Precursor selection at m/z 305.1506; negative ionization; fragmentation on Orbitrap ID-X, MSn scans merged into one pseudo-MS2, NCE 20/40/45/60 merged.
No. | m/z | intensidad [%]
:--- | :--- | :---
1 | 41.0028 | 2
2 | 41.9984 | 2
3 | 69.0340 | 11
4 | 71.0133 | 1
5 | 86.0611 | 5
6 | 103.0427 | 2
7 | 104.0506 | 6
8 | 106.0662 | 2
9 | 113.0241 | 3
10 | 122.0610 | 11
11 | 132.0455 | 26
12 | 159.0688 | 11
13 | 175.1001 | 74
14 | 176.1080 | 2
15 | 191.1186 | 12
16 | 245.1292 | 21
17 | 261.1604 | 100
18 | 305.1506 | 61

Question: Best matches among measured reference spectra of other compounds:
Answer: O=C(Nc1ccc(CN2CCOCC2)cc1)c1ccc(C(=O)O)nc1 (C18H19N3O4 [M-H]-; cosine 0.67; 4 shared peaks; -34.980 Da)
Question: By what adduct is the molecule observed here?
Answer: [M-H]-
Question: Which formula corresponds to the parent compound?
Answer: C16H22N2O4
Question: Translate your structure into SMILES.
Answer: O=C(O)CCCC(=O)Nc1ccc(CN2CCOCC2)cc1
Question: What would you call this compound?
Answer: 5-{[4-(morpholin-4-ylmethyl)phenyl]amino}-5-oxopentanoic acid
